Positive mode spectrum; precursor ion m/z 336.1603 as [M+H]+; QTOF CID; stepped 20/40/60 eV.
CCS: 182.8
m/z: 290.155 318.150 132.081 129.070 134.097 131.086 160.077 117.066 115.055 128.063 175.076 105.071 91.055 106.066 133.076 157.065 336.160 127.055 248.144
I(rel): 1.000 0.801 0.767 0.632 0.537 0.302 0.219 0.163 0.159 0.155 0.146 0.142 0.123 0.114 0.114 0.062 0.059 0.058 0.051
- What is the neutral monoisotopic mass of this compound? 335.1521
- Candidate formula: C21H21NO3
- Can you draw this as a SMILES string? O=C(CC1(C(=O)O)Cc2ccccc2C1)Nc1ccc2c(c1)CCC2
